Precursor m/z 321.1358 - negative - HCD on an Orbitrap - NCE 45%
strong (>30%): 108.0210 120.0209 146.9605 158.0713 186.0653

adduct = [M-H]-
formula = C18H18N4O2
smiles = COc1ccc(C(=O)NCc2cncc(-c3cnn(C)c3)c2)cc1
